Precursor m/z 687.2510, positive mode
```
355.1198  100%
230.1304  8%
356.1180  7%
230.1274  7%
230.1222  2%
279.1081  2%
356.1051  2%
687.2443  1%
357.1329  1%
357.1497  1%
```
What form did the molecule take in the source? [2M+Na]+
State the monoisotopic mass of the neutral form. 332.1307
Which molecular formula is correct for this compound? C16H20N4O2S
MS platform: Bruker timsTOF Pro 2
Which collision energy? stepped 20/40/60 eV
Collision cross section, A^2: 245.9
